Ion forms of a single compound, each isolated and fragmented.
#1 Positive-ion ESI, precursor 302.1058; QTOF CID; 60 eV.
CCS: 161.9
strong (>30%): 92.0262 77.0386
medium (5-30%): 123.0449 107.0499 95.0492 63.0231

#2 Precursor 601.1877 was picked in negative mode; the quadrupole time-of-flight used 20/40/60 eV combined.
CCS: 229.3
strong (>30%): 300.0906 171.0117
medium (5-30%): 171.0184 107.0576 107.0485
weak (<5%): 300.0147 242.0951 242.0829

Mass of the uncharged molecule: 301.0985 from 302.1058 as [M+H]+; 301.0975 from 601.1877 as [2M-H]-.
Formula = C13H19NO5S
Fragments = from the [M+H]+ precursor, 107.0499 C7H7O+, 95.0492 C6H7O+, 92.0262 C6H4O+, 77.0386 C6H5+, 63.0231 C5H3+
Smiles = COc1ccc(S(=O)(=O)N(CC(=O)O)CC(C)C)cc1
Name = 2-[N-(2-methylpropyl)-4-methoxybenzenesulfonamido]acetic acid
